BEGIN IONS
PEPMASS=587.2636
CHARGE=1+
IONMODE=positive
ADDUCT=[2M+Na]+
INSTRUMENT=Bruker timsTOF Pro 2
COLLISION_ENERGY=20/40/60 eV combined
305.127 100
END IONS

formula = C17H18N2O2
